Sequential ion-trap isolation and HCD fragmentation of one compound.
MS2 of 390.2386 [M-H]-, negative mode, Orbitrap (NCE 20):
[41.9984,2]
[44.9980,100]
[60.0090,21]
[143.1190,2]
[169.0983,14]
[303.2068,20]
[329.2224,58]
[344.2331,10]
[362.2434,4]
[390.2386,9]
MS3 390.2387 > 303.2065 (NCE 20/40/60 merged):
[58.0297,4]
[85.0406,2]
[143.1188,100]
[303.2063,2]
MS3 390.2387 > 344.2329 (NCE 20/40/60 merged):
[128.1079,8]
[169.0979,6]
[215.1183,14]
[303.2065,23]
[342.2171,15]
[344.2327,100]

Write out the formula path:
C21H32N3O4- -(C3H5NO2)-> C18H27N2O2-
C21H32N3O4- -(CH2O2)-> C20H30N3O2-
1. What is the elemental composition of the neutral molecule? C21H33N3O4
2. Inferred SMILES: N(C)C(=O)C(NC(=O)C(CCCc1ccccc1)C(C)N(O)C=O)C(C)(C)C
